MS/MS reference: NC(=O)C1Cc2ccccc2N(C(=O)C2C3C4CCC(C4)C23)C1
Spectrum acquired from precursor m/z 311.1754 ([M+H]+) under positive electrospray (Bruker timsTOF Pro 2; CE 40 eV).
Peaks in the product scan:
strong, over 30% at m/z 79.054 135.081.
medium, 5 to 30% at m/z 77.039 91.054 107.086 117.070 132.081 160.076.
weak, up to 5% at m/z 67.054 105.070 107.049 115.054 177.102.
